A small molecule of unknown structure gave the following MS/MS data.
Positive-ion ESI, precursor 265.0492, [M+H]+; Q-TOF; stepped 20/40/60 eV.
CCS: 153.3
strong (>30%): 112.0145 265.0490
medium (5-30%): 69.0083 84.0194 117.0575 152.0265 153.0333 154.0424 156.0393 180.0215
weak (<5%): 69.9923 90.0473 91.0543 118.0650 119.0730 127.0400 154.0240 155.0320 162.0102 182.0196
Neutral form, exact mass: 264.0414
Formula, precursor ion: C11H10ClN4O2+
Peak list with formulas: 154.0424 C8H9ClN+; 117.0575 C8H7N+; 112.0145 C3H2N3O2+
m/z 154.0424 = C8H9ClN+
Which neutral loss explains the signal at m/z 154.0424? C3HN3O2
Marker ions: 91.0543 = benzyl/tropylium
Formula: C11H9ClN4O2
How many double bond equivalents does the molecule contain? 9
Which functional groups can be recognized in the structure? amide; benzene ring; aryl chloride
Structure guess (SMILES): O=C(c1nc(=O)[nH][nH]1)N1CCc2c(Cl)cccc21
